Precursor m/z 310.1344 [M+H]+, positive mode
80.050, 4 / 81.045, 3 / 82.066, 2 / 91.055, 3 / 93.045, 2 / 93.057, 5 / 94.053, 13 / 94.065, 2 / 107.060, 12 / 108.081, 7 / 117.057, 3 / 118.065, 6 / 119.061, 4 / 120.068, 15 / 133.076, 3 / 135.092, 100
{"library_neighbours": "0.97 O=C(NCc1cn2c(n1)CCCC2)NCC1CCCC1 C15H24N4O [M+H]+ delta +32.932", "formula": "C13H19N5O2S", "groups": "sulfonamide, imidazole, pyrazole", "smiles": "CN(Cc1cn2c(n1)CCCC2)S(=O)(=O)c1cnn(C)c1", "instrument": "Bruker timsTOF Pro 2", "collision_energy": "60 eV", "ccs": "172.6"}
